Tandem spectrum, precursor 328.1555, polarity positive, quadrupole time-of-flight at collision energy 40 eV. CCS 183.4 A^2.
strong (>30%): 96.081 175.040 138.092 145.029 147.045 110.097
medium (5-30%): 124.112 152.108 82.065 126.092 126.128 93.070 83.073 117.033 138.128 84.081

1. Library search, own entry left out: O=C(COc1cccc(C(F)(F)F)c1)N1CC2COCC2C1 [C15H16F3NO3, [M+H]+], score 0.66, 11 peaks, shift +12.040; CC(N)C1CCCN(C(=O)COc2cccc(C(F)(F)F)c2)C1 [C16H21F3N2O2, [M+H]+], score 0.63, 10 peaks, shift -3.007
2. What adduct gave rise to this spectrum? [M+H]+
3. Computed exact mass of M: 327.1471
4. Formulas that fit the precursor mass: C19H21NO4 (+3.6 ppm), C13H30NO2PS2 (+8.1 ppm), C12H26FN3O2S2 (+9.7 ppm); 38 CHNOPSFCl formulas within 10 ppm
5. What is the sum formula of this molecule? C19H21NO4
6. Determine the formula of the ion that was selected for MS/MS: C19H22NO4+
7. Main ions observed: 175.040 C10H7O3+, 138.092 C8H12NO+, 96.081 C6H10N+
8. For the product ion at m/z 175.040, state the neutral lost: C9H15NO
9. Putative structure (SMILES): O=C(COc1ccc2ccc(=O)oc2c1)N1CCCC(C2CC2)C1
